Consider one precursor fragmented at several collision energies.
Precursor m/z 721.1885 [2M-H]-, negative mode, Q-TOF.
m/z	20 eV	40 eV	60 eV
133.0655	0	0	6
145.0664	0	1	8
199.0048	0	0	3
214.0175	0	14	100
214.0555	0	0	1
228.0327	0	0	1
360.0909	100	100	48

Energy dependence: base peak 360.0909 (C18H18NO5S-) at low CE -> 214.0175 (C8H8NO4S-) at high CE.
formula: C18H19NO5S
smiles: O=S(=O)(NCC1CCOc2ccccc21)c1cccc2c1OCCO2
name: N-[(3,4-dihydro-2H-1-benzopyran-4-yl)methyl]-2,3-dihydro-1,4-benzodioxine-5-sulfonamide
